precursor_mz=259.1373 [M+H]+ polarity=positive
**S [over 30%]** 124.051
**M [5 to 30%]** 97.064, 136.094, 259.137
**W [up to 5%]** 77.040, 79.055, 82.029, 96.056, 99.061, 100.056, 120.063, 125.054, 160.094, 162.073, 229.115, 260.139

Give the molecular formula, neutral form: C11H16F2N4O. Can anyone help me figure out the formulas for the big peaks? 160.094 C8H12F2N+, 136.094 C6H12F2N+, 124.051 C5H6N3O+, 97.064 C6H9O+. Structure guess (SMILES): Cn1nncc1CC(=O)N1CCC(C(F)F)CC1. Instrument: Bruker timsTOF Pro 2. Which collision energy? 40 eV. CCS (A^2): 160.0.
